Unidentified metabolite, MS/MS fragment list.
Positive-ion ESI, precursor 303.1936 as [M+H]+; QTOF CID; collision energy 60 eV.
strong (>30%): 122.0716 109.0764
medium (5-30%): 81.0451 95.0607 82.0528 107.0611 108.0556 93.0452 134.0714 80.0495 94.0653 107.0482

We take [M+H]+, so the intact neutral weighs 303.1936 - 1.0073 = 302.1863 Da.
Q: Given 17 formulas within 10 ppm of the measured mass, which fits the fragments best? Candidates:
C12H23FN6O2 -1.1 ppm, 97%
C15H22N6O +2.7 ppm, 100%
C13H27N4O2P -2.8 ppm, 97%
Most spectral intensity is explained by C15H22N6O; it sits at +2.7 ppm with RDBE 8.
Major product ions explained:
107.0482 C7H7O+, loss of C8H16N6
94.0653 C6H8N+, loss of C9H15N5O
82.0528 C4H6N2+, loss of C11H17N4O
81.0451 C4H5N2+, loss of C11H18N4O
80.0495 C5H6N+, loss of C10H17N5O
Substructures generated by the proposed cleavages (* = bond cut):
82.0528 *c1ccn(C)n1
81.0451 *c1ccn(C)n1
Everything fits 5-methyl-1-(1-methyl-1H-pyrazol-3-yl)-4-(2,4,4-trimethylpyrrolidine-1-carbonyl)-1H-1,2,3-triazole, C15H22N6O, SMILES Cc1c(C(=O)N2CC(C)(C)CC2C)nnn1-c1ccn(C)n1.
A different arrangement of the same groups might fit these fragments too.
